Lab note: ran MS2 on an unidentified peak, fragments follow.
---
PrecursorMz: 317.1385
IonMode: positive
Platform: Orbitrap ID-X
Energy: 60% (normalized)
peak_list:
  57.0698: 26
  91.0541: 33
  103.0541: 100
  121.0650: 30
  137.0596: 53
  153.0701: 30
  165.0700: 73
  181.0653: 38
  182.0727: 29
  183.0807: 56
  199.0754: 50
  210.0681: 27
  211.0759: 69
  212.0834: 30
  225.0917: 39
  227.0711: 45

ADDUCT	[M+H]+
FORMULA	C18H20O5
SMILES	COc1ccc(C=Cc2cc(OC)c(OC)c(OC)c2)cc1O
NAME	Combretastatin A4
REPORTED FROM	Combretum erythrophyllum
